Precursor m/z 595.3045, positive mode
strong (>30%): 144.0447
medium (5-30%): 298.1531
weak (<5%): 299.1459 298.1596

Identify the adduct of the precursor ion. [2M+H]+
Calc. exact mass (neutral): 297.1477
MolecularFormula: C17H19N3O2
What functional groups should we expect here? amide; lactam; benzene ring; indole
Which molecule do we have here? N-{6-oxo-5-azaspiro[3.5]nonan-9-yl}-1H-indole-6-carboxamide
Report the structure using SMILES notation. O=C1CCC(NC(=O)c2ccc3cc[nH]c3c2)C2(CCC2)N1
Instrument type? Bruker timsTOF Pro 2
CE: 40 eV
Collision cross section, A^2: 242.2
